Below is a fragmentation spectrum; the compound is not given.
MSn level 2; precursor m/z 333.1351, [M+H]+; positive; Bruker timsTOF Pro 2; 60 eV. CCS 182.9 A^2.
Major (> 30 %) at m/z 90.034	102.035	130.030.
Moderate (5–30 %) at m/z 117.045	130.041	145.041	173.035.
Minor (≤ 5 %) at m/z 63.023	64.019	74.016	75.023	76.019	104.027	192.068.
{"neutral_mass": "332.1273", "precursor_ion": "C19H17N4O2+", "fragments": "173.035 C9H5N2O2+; 130.030 C8H4NO+; 117.045 C7H5N2+; 102.035 C7H4N+; 90.034 C6H4N+", "formula": "C19H16N4O2", "rdbe": "14", "groups": "amide; nitrile; benzene ring", "smiles": "CC(C)c1noc(-c2ccccc2C(=O)Nc2cccc(C#N)c2)n1"}
